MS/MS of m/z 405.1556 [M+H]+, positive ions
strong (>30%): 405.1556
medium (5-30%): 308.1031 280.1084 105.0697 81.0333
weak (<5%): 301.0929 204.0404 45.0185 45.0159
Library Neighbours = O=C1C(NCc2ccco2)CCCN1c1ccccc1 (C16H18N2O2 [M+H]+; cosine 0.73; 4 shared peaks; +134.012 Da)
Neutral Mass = 404.1485
Candidate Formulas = C22H20N4O4 (-0.3 ppm), C10H20F4N10OS (+1.2 ppm), C24H27Cl2F (+2.3 ppm), C17H35Cl2O2PS (+2.7 ppm), C20H25N2O5P (-4.4 ppm); 76 CHNOPSFCl formulas within 5 ppm
Formula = C22H20N4O4
Fragments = 308.1031 C17H14N3O3+; 280.1084 C16H14N3O2+; 81.0333 C5H5O+
Smiles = O=C(Cn1c(=O)n(CCc2ccccc2)c(=O)c2ncccc21)NCc1ccco1
Instrument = Orbitrap ID-X
Collision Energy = NCE 20
